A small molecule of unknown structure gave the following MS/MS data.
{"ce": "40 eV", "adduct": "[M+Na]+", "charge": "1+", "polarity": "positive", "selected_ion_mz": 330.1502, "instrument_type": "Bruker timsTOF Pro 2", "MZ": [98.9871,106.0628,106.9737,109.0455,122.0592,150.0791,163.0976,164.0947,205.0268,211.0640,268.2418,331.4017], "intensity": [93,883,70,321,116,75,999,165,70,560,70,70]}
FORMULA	C17H25NO2S
SMILES	Cc1ccc(C)c(CS(=O)C(C)C(=O)NC2CCCC2)c1
